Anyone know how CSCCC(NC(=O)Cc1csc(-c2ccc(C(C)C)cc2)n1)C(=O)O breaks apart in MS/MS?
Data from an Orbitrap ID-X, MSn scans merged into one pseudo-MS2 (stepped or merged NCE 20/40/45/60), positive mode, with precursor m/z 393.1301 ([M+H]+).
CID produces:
44.9793 32 CHS+
70.9949 57 C3H3S+
115.0542 44
117.0698 21 C9H9+
130.0650 60
131.0728 58
144.0808 38
146.0963 100
150.0463 18
174.0373 16 C10H8NS+
178.0651 13
205.0760 72
206.0839 20
216.0842 75 C13H14NS+
233.0709 20
244.0788 64 C14H14NOS+
